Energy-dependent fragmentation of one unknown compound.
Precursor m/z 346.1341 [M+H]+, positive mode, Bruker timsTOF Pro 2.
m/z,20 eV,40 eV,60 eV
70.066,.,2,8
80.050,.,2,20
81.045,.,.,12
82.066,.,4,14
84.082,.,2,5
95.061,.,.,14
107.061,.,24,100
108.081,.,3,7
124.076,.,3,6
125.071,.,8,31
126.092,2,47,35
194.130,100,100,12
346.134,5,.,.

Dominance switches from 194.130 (C10H16N3O+) to 107.061 (C6H7N2+) across the collision energy range.
formula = C16H19N5O2S
smiles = CC(c1nc(-c2cccs2)no1)N1CCOC(Cn2cccn2)C1
name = 2-[(1H-pyrazol-1-yl)methyl]-4-{1-[3-(thiophen-2-yl)-1,2,4-oxadiazol-5-yl]ethyl}morpholine
